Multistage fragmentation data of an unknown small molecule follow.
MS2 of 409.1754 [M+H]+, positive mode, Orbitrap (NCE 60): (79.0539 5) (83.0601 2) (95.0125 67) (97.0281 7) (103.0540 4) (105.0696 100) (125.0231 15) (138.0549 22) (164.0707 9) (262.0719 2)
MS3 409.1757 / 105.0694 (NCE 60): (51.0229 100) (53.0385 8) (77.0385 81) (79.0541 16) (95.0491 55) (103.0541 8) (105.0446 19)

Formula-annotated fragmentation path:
C23H25N2O5+, minus C15H16N2O5 gives C8H9+
FORMULA	C23H24N2O5
SMILES	CC(Oc1coc(CN2CCN(C(=O)c3ccco3)CC2)cc1=O)c1ccccc1
